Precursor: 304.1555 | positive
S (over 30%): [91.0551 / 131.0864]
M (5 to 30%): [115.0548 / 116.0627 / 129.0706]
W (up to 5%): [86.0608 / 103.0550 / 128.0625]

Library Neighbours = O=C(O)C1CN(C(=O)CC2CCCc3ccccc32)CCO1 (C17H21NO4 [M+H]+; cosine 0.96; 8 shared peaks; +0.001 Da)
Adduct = [M+H]+
Formula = C17H21NO4
Fragments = 131.0864 C10H11+, 116.0627 C9H8+, 91.0551 C7H7+
Rdbe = 8
Smiles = O=C(O)CC1CN(C(=O)C2CCCc3ccccc32)CCO1
Instrument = Bruker timsTOF Pro 2
Collision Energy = 60 eV
